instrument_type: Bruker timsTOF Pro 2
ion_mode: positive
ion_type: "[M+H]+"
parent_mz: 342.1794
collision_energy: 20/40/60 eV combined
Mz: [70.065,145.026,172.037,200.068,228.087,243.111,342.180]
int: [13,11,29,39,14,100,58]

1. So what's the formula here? C17H22F3N3O
2. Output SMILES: c1ccc(C(F)(F)F)cc1N1CCN(CCC(=O)NC2CC2)CC1
